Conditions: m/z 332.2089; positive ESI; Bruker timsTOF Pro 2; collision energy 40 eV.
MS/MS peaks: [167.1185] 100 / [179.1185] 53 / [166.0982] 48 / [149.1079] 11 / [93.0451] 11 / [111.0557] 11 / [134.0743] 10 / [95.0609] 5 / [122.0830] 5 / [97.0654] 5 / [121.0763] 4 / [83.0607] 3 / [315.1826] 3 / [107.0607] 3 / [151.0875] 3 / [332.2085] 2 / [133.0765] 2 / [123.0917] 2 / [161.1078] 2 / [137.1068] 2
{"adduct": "[M+H]+", "formula": "C17H25N5O2", "groups": "methoxy, aniline nitrogen, imidazole, pyrimidine", "smiles": "c1cnc(C2OCCCC2CNc2cc(C)nc(COC)n2)n1C"}
